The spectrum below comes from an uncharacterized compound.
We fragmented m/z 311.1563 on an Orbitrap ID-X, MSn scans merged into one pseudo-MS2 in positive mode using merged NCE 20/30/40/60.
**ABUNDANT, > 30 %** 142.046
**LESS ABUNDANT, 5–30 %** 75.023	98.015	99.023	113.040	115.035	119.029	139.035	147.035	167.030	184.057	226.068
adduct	[M+H]+
precursor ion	C16H21F2N2O2+
fragments	167.030 C9H5F2O+, 142.046 C7H6F2N+, 139.035 C8H5F2+
formula	C16H20F2N2O2
rdbe	7
smiles	CC(=O)NC(CC(=O)NC1CCCC1)c1c(F)cccc1F
name	N-cyclopentyl-3-(2,6-difluorophenyl)-3-acetamidopropanamide
